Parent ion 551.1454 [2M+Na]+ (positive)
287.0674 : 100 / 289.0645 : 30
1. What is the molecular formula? C12H13ClN4O
2. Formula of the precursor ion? C24H26Cl2N8NaO2+
3. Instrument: Bruker timsTOF Pro 2
4. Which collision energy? 20 eV
5. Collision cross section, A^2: 233.2
